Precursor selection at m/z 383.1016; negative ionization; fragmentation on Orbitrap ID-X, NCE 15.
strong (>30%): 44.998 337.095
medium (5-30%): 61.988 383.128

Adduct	[M+HCOO]-
Formula	C16H19ClN2O4
Neutral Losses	CH2O2 (formic acid from the adduct) to 337.095
Smiles	COC(C)(CNC(=O)CN1C(=O)CCC1=O)c1cccc(Cl)c1
